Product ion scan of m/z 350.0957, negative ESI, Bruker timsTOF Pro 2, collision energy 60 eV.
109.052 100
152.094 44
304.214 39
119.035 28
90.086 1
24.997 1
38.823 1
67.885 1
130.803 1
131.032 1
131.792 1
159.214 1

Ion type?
[M-H]-
Formulas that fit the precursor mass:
C8H17ClF3N7O3 (-1.1 ppm), C13H22ClN3O4S (+2.9 ppm), C19H17N3O2S (-3.3 ppm), C14H20F2NO5P (-5.0 ppm), C12H19FN3O6P (+9.8 ppm); 98 CHNOPSFCl formulas within 10 ppm
What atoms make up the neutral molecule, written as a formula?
C19H17N3O2S
Label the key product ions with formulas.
119.035 C7H5NO-
Predicted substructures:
amide; lactam; nitrile; thioether; benzene ring
Structure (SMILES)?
CC(=O)Nc1ccc(SC2CCN(c3ccc(C#N)cc3)C2=O)cc1
